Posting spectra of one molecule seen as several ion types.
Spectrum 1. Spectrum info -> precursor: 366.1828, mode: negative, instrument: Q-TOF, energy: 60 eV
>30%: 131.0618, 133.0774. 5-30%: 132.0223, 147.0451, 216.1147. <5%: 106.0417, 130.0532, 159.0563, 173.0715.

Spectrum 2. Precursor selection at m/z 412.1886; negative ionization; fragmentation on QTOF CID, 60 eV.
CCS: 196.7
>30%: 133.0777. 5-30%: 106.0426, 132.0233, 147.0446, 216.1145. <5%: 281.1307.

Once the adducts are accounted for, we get 367.1901 from 366.1828 as [M-H]-; 367.1904 from 412.1886 as [M+HCOO]-.
Formula: C21H25N3O3
Fragments: from the [M-H]- precursor, 216.1147 C12H14N3O-; 159.0563 C9H7N2O-; 147.0451 C9H7O2-; 133.0774 C8H9N2-; 131.0618 C8H7N2-
Smiles: COc1cccc(CC(=O)N2CCc3ccc(NC(=O)CC(C)N)cc32)c1
